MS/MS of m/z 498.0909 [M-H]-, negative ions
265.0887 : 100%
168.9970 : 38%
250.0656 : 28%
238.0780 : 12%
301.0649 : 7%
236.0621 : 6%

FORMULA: C24H20Cl2FN5O2
CLASS: Organic acids and derivatives > Carboxylic acids and derivatives > Carboxylic acid derivatives
SMILES: Cc1cnc(Nc2ccc(F)cc2Cl)nc1-c1c[nH]c(C(=O)NC(CO)c2cccc(Cl)c2)c1
NAME: VX-11e
INSTRUMENT: Orbitrap ID-X
COLLISION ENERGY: NCE 60
